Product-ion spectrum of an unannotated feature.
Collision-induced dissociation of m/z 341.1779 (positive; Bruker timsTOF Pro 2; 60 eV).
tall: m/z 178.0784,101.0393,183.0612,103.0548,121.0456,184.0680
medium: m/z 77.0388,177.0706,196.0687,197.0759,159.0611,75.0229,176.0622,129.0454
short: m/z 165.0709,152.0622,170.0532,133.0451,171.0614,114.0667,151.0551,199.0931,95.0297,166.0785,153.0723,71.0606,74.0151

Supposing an [M+H]+ ion, M works out to 341.1779 - 1.0073 = 340.1706 Da.
Note: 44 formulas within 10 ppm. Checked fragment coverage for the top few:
C16H22F2N4O2 -1.3 ppm, 81%
C19H21FN4O +2.0 ppm, 100%
C17H26FN2O2P -2.8 ppm, 80%
C12H18F2N10 +6.5 ppm, 99%
Coverage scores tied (C19H21FN4O, C12H18F2N10); formula set to C19H21FN4O (+2.0 ppm, RDBE 11).
Fragments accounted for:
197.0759 C14H10F+, loss of C5H12N4O
196.0687 C14H9F+, loss of C5H13N4O
178.0784 C9H9FN3+, loss of C10H13NO
176.0622 C9H7FN3+, loss of C10H15NO
121.0456 C8H6F+, loss of C11H16N4O
77.0388 C6H5+, loss of C13H17FN4O; phenyl
75.0229 C6H3+, loss of C13H19FN4O
Parts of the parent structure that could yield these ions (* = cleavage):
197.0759 *C(Cc1ccccc1)c1ccccc1F
121.0456 *CC(*)c1ccccc1F
77.0388 *c1ccccc1
75.0229 *c1ccccc1
Assigned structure CN(C)c1noc(CNC(Cc2ccccc2)c2ccccc2F)n1; molecular formula C19H21FN4O.
